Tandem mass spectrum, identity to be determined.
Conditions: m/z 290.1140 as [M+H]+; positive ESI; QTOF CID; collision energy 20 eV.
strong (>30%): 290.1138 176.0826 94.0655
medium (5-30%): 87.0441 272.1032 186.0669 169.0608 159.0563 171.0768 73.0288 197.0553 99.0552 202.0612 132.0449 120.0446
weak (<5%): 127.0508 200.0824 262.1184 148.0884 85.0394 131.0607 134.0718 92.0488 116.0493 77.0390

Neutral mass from [M+H]+: 290.1140 - 1.0073 = 289.1067 Da.
Got 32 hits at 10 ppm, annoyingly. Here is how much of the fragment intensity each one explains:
C14H15N3O4 +1.6 ppm, 100%
C8H16N7O3P +5.2 ppm, 100%
C13H18F2NO2P +8.3 ppm, 94%
Coverage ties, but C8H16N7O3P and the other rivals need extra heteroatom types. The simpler C14H15N3O4 is right (+1.6 ppm; RDBE 9).
Fragment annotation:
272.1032 C14H14N3O3+, loss of water (H2O)
197.0553 C8H9N2O4+, loss of C6H7N
186.0669 C10H8N3O+, loss of C4H8O3
176.0826 C9H10N3O+, loss of C5H6O3
171.0768 C7H11N2O3+, loss of C7H5NO
169.0608 C7H9N2O3+, loss of C7H7NO
94.0655 C6H8N+, loss of C8H8N2O4
87.0441 C4H7O2+, loss of C10H9N3O2
73.0288 C3H5O2+, loss of C11H11N3O2
Portions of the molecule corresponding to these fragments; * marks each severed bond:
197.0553 *C(=O)Cc1noc(C2COCCO2)n1
171.0768 *Cc1noc(C2COCCO2)n1
169.0608 *Cc1noc(C2COCCO2)n1
94.0655 *Nc1ccccc1
Compound: c1cccc(NC(=O)Cc2noc(C3COCCO3)n2)c1; Formula: C14H15N3O4
